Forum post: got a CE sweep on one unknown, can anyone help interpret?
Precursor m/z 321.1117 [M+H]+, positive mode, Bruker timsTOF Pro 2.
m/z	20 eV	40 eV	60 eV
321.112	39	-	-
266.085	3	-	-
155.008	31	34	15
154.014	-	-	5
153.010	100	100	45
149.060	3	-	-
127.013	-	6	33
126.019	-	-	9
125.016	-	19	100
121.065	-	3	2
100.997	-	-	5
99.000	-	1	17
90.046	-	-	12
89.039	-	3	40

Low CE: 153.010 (C8H6ClO+) most intense. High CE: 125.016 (C7H6Cl+) most intense.
fragments	153.010 C8H6ClO+, 125.016 C7H6Cl+, 89.039 C7H5+
formula	C15H17ClN4O2
smiles	Cc1ccc(C(=O)N2CCCCC2c2nc(=O)[nH][nH]2)c(Cl)c1
